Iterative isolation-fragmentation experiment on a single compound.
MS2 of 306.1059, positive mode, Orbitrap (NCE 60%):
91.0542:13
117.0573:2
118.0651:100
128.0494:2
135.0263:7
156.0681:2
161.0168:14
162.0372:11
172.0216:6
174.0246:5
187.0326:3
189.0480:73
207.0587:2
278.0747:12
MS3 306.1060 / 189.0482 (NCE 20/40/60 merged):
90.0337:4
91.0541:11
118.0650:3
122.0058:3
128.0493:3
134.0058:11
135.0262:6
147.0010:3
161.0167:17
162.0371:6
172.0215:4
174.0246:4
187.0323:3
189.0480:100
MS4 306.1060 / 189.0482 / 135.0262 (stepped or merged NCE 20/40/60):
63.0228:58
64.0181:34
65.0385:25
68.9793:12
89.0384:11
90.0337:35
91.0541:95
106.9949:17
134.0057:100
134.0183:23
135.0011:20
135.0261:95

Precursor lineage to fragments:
C18H16N3S+, minus C8H7N gives C10H9N2S+, minus C2H2N2 gives C8H7S+
Question: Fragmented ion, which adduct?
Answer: [M+H]+
Question: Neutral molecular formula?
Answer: C18H15N3S
Question: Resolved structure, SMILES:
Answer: N#Cc1c(N=Cc2c[nH]c3ccccc23)sc2c1CCCC2
